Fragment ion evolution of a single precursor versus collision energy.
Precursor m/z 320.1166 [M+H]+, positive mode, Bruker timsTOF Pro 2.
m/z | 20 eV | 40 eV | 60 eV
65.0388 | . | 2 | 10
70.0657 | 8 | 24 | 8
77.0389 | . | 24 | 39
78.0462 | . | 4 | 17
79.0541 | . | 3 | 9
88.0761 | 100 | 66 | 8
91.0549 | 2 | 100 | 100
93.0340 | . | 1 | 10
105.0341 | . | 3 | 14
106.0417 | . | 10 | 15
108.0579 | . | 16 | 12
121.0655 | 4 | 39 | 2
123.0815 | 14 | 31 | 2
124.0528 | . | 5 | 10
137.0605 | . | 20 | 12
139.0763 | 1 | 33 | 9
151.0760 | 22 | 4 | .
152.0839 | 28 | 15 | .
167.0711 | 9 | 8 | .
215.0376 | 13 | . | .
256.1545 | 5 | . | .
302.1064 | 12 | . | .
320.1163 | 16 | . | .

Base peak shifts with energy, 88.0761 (C4H10NO+) first, then 91.0549 (C7H7+) at the top of the ramp.
{"fragments": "302.1064 C13H20NO5S+, 215.0376 C9H11O4S+, 152.0839 C9H12O2+, 151.0760 C9H11O2+, 139.0763 C8H11O2+, 137.0605 C8H9O2+, 123.0815 C8H11O+, 121.0655 C8H9O+", "formula": "C13H21NO6S", "smiles": "COc1cc(S(=O)(=O)N(CCO)CCO)c(OC)cc1C", "name": "N,N-bis(2-hydroxyethyl)-2,5-dimethoxy-4-methylbenzene-1-sulfonamide"}
